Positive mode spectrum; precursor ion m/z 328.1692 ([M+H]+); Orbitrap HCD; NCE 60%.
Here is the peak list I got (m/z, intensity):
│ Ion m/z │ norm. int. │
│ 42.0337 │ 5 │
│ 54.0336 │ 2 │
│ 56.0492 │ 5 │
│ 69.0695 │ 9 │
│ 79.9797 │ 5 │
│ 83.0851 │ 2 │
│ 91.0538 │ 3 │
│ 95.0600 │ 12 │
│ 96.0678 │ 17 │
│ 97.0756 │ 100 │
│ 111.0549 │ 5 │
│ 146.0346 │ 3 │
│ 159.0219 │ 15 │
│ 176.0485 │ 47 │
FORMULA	C15H25N3O3S
SMILES	Cc1nn(C)cc1S(=O)(=O)NC(=O)CC1CCC(C)(C)CC1
